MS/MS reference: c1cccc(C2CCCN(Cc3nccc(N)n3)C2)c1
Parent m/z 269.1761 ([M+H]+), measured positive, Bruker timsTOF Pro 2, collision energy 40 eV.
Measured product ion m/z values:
70.0660 6 C4H8N+
82.0658 11 C5H8N+
83.0736 6 C5H9N+
91.0547 63 C7H7+
96.0561 35 C4H6N3+
105.0703 7 C8H9+
109.0639 31 C5H7N3+
117.0701 20 C9H9+
129.0699 6 C10H9+
131.0860 24 C10H11+
137.0826 25 C6H9N4+
145.1011 8 C11H13+
159.1046 17 C11H13N+
174.1280 100 C12H16N+
267.1614 18
269.1769 16 C16H21N4+
